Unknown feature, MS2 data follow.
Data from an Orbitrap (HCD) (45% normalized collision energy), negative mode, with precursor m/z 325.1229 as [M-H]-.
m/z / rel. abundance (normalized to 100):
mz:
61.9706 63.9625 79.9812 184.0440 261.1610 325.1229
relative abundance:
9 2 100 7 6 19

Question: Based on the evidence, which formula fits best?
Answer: C15H22N2O4S
Question: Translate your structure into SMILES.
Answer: Cc1cc(C(=O)NC2CCCOCC2)cc(S(N)(=O)=O)c1C
